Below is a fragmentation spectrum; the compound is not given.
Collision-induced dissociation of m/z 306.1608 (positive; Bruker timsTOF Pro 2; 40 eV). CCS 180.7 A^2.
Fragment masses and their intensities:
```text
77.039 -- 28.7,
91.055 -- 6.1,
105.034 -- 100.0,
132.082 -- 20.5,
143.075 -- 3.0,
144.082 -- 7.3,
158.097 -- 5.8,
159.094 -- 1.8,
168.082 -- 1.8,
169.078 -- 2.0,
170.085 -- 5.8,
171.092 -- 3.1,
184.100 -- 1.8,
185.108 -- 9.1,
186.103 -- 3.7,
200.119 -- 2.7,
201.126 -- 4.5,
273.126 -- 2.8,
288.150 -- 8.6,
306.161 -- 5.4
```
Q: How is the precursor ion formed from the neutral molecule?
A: [M+H]+
Q: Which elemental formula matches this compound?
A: C19H19N3O
Q: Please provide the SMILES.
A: Cc1ccc(-n2nc(C)c(NC(=O)c3ccccc3)c2C)cc1
